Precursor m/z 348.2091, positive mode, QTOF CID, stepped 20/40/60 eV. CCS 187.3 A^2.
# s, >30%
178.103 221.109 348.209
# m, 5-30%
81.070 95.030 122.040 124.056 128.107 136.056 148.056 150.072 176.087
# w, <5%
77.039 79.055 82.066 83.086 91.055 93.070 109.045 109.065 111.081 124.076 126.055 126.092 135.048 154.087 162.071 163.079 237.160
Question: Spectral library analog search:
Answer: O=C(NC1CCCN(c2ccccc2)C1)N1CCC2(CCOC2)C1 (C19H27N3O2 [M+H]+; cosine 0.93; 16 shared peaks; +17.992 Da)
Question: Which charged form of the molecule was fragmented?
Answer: [M+H]+
Question: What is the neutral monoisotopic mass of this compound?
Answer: 347.2009
Question: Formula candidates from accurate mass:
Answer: C12H26FN9S (+0.7 ppm), C19H26FN3O2 (+2.6 ppm), C19H29N3OS (-3.8 ppm); 28 CHNOPSFCl formulas within 10 ppm
Question: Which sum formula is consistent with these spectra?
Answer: C19H26FN3O2
Question: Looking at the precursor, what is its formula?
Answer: C19H27FN3O2+
Question: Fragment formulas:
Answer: 221.109 C12H14FN2O+, 178.103 C11H13FN+, 128.107 C7H14NO+
Question: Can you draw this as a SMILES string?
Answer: O=C(NC1CCCN(c2cccc(F)c2)C1)N1CCC2(CCOC2)C1
Question: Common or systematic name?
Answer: N-[1-(3-fluorophenyl)piperidin-3-yl]-2-oxa-7-azaspiro[4.4]nonane-7-carboxamide
